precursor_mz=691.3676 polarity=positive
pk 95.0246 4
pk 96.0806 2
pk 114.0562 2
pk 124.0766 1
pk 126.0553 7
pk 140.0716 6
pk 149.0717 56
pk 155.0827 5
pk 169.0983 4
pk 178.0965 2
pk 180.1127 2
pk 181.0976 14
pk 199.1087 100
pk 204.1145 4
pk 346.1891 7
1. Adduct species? [2M+H]+
2. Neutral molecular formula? C17H23N5O3
3. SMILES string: CNC(=O)C1CC(=O)N(C2CN(C(=O)c3cnn(CC4CC4)c3)C2)C1
4. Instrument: Bruker timsTOF Pro 2
5. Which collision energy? 60 eV
6. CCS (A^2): 262.7
